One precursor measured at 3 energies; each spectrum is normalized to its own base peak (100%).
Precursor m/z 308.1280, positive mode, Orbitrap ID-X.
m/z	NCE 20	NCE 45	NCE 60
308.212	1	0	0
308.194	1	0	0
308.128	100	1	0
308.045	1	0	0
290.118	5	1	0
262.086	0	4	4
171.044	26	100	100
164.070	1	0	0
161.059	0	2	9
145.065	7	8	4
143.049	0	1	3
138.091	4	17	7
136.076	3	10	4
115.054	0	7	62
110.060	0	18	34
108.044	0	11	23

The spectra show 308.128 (C19H18NO3+) as the strongest signal at low energy, with 171.044 (C11H7O2+) taking its place at high energy.
Q: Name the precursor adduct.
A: [M+H]+
Q: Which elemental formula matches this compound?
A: C19H17NO3
Q: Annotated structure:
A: CCOc1ccc(NC(=O)c2cc3ccccc3cc2O)cc1
